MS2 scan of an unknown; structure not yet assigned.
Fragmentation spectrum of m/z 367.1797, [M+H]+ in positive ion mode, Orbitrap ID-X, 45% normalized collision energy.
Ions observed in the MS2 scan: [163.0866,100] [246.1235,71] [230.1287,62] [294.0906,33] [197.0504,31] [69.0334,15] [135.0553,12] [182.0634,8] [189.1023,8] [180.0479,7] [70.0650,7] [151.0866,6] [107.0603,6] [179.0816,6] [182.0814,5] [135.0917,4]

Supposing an [M+H]+ ion, M works out to 367.1797 - 1.0073 = 366.1724 Da.
Mass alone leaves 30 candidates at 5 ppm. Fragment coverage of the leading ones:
C17H26N4O3S -0.4 ppm, 100%
C15H20F2N8O -1.1 ppm, 75%
C11H27N8O2PS +2.4 ppm, 88%
C10H23FN10O2S +3.8 ppm, 90%
C12H21F3N8O2 -4.2 ppm, 84%
Best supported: C17H26N4O3S, mass error -0.4 ppm, RDBE 7.
Annotated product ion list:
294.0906 C13H16N3O3S+, loss of C4H11N
230.1287 C13H16N3O+, loss of C4H11NO2S
197.0504 C9H11NO2S+, loss of C8H16N3O
70.0650 C4H8N+, loss of C13H19N3O3S
The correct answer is 4-(3-CYCLOPROPYL-1,2,4-OXADIAZOL-5-YL)-1-ETHYL-2,5-DIMETHYL-N-(2-METHYLPROPYL)-1H-PYRROLE-3-SULFONAMIDE, C17H26N4O3S, SMILES c1(S(=O)(=O)NCC(C)C)c(-c2nc(C3CC3)no2)c(C)n(CC)c1C.
